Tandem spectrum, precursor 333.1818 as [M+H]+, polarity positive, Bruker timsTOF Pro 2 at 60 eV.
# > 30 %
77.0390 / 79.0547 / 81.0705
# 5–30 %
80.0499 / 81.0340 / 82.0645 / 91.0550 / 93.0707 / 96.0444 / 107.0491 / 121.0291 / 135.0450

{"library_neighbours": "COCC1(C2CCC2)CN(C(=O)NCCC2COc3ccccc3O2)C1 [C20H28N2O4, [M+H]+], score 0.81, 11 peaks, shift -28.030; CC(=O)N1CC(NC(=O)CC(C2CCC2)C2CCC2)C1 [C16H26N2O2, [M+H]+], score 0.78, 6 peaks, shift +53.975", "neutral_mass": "332.1736", "candidate_formulas": "C13H27F3N2O2S (0.0 ppm), C18H24N2O4 (+2.8 ppm), C12H26F2N2O6 (-4.1 ppm), C18H25ClN4 (-6.8 ppm); 35 CHNOPSFCl formulas within 10 ppm", "formula": "C18H24N2O4", "fragments": "81.0705 C6H9+, 79.0547 C6H7+, 77.0390 C6H5+", "diagnostic_ions": "77.0390 = phenyl", "smiles": "O=C(NCCC1COc2ccccc2O1)N1CC2(CCOCC2)C1"}
